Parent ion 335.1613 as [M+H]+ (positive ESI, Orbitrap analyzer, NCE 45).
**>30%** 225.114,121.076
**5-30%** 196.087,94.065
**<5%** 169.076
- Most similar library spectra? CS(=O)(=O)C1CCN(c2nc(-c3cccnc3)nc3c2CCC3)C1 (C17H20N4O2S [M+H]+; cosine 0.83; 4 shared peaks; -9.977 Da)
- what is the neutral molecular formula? C18H18N6O
- Detected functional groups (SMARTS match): pyridine; pyrimidine
- Which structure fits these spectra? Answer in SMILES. C1CCc2c1nc(-c1cccnc1)nc2NCc1nc(C2CC2)no1
